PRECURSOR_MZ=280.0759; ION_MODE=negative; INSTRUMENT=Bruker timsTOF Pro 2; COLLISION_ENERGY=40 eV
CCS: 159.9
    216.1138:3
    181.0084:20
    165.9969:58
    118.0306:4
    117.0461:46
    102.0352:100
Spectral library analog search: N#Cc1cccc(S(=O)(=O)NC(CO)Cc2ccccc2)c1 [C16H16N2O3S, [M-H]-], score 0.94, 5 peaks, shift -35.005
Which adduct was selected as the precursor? [M-H]-
Determine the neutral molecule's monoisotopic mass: 281.0834
Candidate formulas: C12H15N3O3S (-0.8 ppm), C10H17FNO5P (+1.2 ppm), C9H13F2N3O5 (+3.0 ppm), C12H12FN3O4 (+7.1 ppm), C9H16ClF4NO2 (+9.3 ppm); 34 CHNOPSFCl formulas within 10 ppm
Write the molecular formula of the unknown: C12H15N3O3S
Identify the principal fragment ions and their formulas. 181.0084 C7H5N2O2S-, 165.9969 C7H4NO2S-, 102.0352 C7H4N-
Which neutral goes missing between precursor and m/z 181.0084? C5H9NO
Structure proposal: CC(C)C(NS(=O)(=O)c1cccc(C#N)c1)C(N)=O
